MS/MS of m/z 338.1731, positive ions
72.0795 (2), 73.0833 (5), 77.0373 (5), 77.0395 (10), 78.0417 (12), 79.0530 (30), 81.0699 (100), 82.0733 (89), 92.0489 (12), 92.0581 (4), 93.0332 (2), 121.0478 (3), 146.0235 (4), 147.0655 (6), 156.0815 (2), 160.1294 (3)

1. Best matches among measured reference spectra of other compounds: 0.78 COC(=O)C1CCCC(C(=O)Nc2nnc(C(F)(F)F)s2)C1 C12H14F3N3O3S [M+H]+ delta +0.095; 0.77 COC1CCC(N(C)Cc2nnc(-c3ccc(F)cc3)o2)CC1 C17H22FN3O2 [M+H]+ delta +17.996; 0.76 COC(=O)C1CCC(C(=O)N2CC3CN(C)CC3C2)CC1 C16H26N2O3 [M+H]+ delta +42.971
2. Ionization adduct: [M+Na]+
3. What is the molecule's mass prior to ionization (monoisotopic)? 315.1834
4. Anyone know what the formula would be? C19H25NO3
5. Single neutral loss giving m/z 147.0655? C12H15O2
6. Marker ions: 77.0395 = phenyl
7. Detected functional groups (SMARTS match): ester; amide; benzene ring; pyrrolidine
8. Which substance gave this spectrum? ethyl 2-benzyl-1-(2-methylcyclopropanecarbonyl)pyrrolidine-2-carboxylate
9. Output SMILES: CCOC(=O)C1(Cc2ccccc2)CCCN1C(=O)C1CC1C
10. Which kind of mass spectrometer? Bruker timsTOF Pro 2
11. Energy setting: 60 eV
12. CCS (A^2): 175.3
